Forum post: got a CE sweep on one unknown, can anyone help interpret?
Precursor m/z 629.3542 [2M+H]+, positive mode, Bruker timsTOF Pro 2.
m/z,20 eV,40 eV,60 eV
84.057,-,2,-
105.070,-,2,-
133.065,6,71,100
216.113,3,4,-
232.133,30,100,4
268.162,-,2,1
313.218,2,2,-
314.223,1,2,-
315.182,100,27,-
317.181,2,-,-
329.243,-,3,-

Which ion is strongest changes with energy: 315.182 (C17H23N4O2+) at the low end, 133.065 (C9H9O+) at the high end.
- What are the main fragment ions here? 315.182 C17H23N4O2+, 232.133 C14H18NO2+, 133.065 C9H9O+
- Top-ranked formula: C17H22N4O2
- Best-matching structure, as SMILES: COC1CC(c2nncn2C)N(Cc2ccc3c(c2)CCO3)C1
